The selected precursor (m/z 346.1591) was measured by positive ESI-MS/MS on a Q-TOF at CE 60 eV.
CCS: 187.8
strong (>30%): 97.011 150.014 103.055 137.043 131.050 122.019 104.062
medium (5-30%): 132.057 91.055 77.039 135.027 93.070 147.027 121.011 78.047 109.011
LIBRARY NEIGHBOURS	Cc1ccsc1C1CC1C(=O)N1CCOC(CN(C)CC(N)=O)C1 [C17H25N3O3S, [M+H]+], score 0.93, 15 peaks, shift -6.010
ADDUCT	[M+H]+
FORMULA	C18H23N3O2S
FRAGMENTS	137.043 C8H9S+; 135.027 C8H7S+; 132.057 C7H6N3+; 122.019 C7H6S+; 97.011 C5H5S+
SMILES	Cc1ccsc1C1CC1C(=O)NC(c1nc(C2CC2)no1)C(C)C
NAME	N-[1-(3-cyclopropyl-1,2,4-oxadiazol-5-yl)-2-methylpropyl]-2-(3-methylthiophen-2-yl)cyclopropane-1-carboxamide
